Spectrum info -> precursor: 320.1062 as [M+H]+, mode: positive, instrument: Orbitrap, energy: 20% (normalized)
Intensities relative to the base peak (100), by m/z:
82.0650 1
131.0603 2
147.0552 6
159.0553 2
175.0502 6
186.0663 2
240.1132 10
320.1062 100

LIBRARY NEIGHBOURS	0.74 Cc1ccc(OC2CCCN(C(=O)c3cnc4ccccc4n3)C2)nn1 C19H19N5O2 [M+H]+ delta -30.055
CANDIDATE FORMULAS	C15H17N3O3S (-0.4 ppm), C10H18ClN7OS (+2.2 ppm), C8H23ClN5O2PS (-2.9 ppm); 30 CHNOPSFCl formulas within 5 ppm
FORMULA	C15H17N3O3S
FRAGMENTS	240.1132 C14H14N3O+
RDBE	9
SMILES	CS(=O)(=O)C1CCN(C(=O)c2cnc3ccccc3n2)CC1
